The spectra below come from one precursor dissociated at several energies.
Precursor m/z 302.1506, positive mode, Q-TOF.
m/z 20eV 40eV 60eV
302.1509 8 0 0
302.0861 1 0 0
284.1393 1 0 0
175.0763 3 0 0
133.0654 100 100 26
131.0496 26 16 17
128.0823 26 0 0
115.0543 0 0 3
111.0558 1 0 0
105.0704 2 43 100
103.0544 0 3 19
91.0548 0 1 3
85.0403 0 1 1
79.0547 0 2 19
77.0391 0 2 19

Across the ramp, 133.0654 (C9H9O+) is the base peak at the low end and 105.0704 (C8H9+) at the high end.
Question: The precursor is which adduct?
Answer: [M+H]+
Question: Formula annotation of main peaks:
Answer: 133.0654 C9H9O+; 131.0496 C9H7O+; 128.0823 C5H10N3O+; 105.0704 C8H9+; 103.0544 C8H7+; 79.0547 C6H7+; 77.0391 C6H5+
Question: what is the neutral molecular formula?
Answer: C16H19N3O3
Question: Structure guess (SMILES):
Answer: Cc1noc(C(C)NC(=O)CC2CCOc3ccccc32)n1
